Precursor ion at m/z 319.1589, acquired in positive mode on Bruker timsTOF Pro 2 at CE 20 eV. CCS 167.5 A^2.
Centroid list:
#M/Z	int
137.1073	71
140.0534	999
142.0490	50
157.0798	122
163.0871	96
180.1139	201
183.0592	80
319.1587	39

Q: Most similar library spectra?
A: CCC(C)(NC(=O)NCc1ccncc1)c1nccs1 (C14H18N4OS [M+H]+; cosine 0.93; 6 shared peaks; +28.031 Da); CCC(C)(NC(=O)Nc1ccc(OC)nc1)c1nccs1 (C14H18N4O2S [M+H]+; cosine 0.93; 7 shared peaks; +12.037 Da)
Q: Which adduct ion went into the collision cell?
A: [M+H]+
Q: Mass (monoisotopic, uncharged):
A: 318.1514
Q: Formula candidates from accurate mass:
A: C16H22N4OS (+0.6 ppm), C9H19FN10S (+5.4 ppm), C10H24F2N4O3S (-6.6 ppm); 34 CHNOPSFCl formulas within 10 ppm
Q: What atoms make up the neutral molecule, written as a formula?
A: C16H22N4OS
Q: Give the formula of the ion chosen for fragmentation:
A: C16H23N4OS+
Q: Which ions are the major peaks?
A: 183.0592 C8H11N2OS+, 180.1139 C9H14N3O+, 163.0871 C9H11N2O+, 157.0798 C7H13N2S+, 140.0534 C7H10NS+
Q: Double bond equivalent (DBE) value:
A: 8
Q: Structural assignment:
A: Cc1ccc(CCNC(=O)NC(C)(C)c2ncc(C)s2)cn1
